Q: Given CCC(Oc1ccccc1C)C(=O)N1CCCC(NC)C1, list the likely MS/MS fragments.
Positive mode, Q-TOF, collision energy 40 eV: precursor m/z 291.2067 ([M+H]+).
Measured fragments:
m/z       intensity
===================
68.0501   10
70.0657   8
77.0391   4
82.0657   8
83.0735   11
84.0812   100
91.0547   63
93.0704   6
107.0496  47
109.0653  5
112.1123  3
113.1079  8
121.0651  91
124.1127  7
138.0917  36
140.1074  10
141.1052  5
149.0964  68
152.1074  4
169.1338  7
CCS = 165.9
